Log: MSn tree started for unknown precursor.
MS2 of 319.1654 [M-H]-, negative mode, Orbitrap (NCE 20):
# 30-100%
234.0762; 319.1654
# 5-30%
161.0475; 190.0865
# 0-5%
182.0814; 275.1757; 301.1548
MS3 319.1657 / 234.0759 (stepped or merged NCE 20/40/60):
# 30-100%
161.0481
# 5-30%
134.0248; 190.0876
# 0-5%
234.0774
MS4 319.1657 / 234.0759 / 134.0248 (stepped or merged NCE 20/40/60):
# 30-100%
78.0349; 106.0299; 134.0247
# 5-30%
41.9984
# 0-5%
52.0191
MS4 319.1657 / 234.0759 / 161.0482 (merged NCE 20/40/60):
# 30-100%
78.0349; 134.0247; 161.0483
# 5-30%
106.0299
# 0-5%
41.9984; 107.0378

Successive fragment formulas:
C17H23N2O4-, minus C5H11N gives C12H12NO4-, minus C5H8O2 gives C7H4NO2-
C17H23N2O4-, minus C5H11N gives C12H12NO4-, minus C3H5O2 gives C9H7NO2-
Q: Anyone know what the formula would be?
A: C17H24N2O4
Q: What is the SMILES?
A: c1(NC(=O)CC(C(=O)O)N2CCCCC2)ccc(OCC)cc1
